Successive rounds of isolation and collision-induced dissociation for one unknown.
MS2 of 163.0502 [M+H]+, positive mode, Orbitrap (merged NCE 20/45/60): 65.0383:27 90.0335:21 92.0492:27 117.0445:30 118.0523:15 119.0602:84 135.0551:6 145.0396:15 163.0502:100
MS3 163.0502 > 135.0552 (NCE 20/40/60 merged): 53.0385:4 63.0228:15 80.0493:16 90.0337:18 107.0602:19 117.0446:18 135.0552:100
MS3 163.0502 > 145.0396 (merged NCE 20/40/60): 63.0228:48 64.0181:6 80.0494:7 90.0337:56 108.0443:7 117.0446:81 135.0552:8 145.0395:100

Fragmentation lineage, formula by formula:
C8H7N2O2+ -(CO)-> C7H7N2O+
C8H7N2O2+ -(H2O)-> C8H5N2O+
- What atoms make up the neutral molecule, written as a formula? C8H6N2O2
- Structure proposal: O=C(O)c1c[nH]c2ncccc12
